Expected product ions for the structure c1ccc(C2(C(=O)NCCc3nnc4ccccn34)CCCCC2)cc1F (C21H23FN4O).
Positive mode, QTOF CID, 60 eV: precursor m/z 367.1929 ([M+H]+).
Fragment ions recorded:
81.070 5 C6H9+
83.029 3
93.045 50
94.053 15
107.061 3
109.045 77 C7H6F+
115.055 3 C9H7+
133.064 8 C9H9O+
134.072 25 C7H8N3+
135.062 15 C9H8F+
146.072 100 C8H8N3+
163.098 5 C8H11N4+
Collision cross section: 179.7
